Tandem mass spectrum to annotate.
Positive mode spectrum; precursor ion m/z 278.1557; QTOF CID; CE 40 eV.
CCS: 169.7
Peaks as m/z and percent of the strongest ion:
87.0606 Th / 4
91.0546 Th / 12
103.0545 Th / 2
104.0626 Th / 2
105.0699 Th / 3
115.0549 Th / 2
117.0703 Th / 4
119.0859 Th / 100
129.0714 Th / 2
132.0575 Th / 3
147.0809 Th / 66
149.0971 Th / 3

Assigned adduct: [M+H]+. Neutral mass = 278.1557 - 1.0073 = 277.1484 Da.
Elemental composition C16H20FNO2 (+2.2 ppm, RDBE 7), picked from 12 formulas within 10 ppm.
Major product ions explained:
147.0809 C10H11O+, loss of C6H10FNO
119.0859 C9H11+, loss of C7H10FNO2
117.0703 C9H9+, loss of C7H12FNO2
91.0546 C7H7+, loss of C9H14FNO2; benzyl/tropylium
87.0606 C5H8F+, loss of C11H13NO2
Structural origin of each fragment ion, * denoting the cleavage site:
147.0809 *C1COc2cc(C)c(C)cc21
87.0606 *C1CC(C)(F)C1
Correct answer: Cc1cc2c(cc1C)C(C(=O)NC1CC(C)(F)C1)CO2 with formula C16H20FNO2
Caveat: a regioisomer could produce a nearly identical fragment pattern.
